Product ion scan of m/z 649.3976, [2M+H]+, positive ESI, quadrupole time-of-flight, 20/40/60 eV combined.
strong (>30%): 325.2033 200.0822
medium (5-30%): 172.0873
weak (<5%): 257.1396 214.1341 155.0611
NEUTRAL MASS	324.1950
PRECURSOR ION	C38H49N8O2+
FRAGMENTS	325.2033 C19H25N4O+, 200.0822 C11H10N3O+, 172.0873 C10H10N3+
FORMULA	C19H24N4O
RDBE	10
GROUPS	amide; aniline nitrogen; benzene ring; pyrazole
SMILES	Cn1cc(Nc2cccc(C(=O)N(C3CCCC3)C3CC3)c2)cn1
